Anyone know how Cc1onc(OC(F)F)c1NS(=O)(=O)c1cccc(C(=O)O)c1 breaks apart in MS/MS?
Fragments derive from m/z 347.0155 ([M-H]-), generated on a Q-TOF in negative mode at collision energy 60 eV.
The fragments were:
184.9896 35
141.0018 130 C6H5O2S-
139.9925 24
121.0292 999 C7H5O2-
102.0345 159
94.9947 159
93.0328 30 C6H5O-
63.9605 38 O2S-
CCS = 174.3
